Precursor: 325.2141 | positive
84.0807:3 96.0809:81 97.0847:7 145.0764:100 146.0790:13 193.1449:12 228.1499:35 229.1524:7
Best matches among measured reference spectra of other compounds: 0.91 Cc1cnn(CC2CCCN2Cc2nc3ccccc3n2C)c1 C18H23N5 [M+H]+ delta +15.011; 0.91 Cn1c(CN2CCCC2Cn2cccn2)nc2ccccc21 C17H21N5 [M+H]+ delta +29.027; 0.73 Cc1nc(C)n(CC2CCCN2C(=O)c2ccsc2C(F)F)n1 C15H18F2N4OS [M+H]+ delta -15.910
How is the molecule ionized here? [M+H]+
Best-fit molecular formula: C18H24N6
Elucidated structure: Cc1nc(C)n(CC2CCCN2Cc2nc3ccccc3n2C)n1
Which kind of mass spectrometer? Bruker timsTOF Pro 2
Which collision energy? 40 eV
CCS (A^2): 175.8
